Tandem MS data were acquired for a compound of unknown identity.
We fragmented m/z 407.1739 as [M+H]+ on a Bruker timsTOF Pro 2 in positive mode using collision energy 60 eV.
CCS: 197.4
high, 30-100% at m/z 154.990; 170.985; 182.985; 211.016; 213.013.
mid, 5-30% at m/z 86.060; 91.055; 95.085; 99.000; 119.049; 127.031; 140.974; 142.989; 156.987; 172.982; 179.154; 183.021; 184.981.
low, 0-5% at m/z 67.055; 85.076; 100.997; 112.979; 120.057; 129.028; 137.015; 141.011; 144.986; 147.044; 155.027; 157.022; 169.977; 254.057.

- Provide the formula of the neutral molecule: C21H27ClN2O4
- Inferred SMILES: CC(=O)N1CCN(C(=O)c2cc(Cl)c3c(c2)OCCCO3)CC12CCCCC2
